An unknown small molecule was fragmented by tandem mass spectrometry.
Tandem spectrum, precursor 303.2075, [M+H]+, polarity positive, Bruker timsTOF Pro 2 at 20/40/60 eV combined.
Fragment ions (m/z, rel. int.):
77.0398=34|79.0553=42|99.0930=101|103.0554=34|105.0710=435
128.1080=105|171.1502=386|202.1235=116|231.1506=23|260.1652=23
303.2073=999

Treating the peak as [M+H]+ leaves a neutral of 303.2075 - 1.0073 = 302.2002 Da.
10 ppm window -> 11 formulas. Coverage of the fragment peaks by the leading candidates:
C11H26N8S +0.4 ppm, 88%
C18H26N2O2 +2.6 ppm, 100%
C13H27ClN6 +5.5 ppm, 61%
C11H23FN8O +7.7 ppm, 97%
C13H24F2N6 -9.4 ppm, 85%
Rather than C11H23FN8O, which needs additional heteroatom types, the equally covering C18H26N2O2 is selected (+2.6 ppm, RDBE 7).
Assign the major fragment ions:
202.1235 C13H16NO+, loss of C5H11NO
171.1502 C9H19N2O+, loss of C9H8O
128.1080 C7H14NO+, loss of C11H13NO
105.0710 C8H9+, loss of C10H18N2O2
103.0554 C8H7+, loss of C10H20N2O2
99.0930 C5H11N2+, loss of C13H16O2
79.0553 C6H7+, loss of C12H20N2O2
Fragment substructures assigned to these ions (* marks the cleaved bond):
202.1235 *CCN(CC*)C(=O)Cc1ccc(C)cc1
171.1502 *N1CCN(CC2(C)COC2)CC1
105.0710 *Cc1ccc(C)cc1
103.0554 *Cc1ccc(C)cc1
In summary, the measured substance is Cc1ccc(CC(=O)N2CCN(CC3(C)COC3)CC2)cc1, of composition C18H26N2O2.
